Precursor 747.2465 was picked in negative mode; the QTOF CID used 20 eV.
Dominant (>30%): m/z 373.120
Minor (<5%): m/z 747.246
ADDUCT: [2M-H]-
FORMULA: C22H18N2O4
